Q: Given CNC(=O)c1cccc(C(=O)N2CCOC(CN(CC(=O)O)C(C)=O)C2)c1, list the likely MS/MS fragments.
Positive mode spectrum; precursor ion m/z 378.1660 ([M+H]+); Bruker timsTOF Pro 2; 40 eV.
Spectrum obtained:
>30%	162.056
5-30%	247.109, 290.151, 112.077, 134.061, 106.066, 206.082
<5%	205.098, 149.025, 277.120, 114.056, 234.077, 336.157, 261.124, 84.082
